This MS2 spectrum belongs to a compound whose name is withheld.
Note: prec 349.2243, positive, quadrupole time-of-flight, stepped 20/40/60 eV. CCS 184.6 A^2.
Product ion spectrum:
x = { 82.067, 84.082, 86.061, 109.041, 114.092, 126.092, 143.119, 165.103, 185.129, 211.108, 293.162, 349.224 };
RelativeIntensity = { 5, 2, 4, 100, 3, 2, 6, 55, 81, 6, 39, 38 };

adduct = [M+H]+
formula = C18H28N4O3
smiles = CC(=O)N1CCOC2CCN(C(=O)c3cn(C(C)(C)C)nc3C)CC21
